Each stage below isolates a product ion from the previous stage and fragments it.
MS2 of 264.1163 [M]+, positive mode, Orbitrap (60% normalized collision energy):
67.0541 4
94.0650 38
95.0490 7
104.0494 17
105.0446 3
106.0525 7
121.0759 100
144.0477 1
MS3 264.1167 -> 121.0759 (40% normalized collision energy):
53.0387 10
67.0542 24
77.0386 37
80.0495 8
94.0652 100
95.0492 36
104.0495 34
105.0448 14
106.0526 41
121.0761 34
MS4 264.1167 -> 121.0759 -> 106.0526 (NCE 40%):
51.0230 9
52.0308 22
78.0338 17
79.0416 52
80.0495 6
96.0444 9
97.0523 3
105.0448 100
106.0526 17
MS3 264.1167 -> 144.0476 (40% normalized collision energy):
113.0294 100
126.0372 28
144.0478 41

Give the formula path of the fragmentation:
C13H18N3OS+ -(C6H9NOS)-> C7H9N2+ -(CH3)-> C6H6N2+
C13H18N3OS+ -(C7H8N2)-> C6H10NOS+
Composition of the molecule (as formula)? C13H18N3OS+. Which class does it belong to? Pyridines and derivatives / Aminopyridines and derivatives. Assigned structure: Cc1ccc(C[n+]2csc(CCO)c2C)c(N)n1.
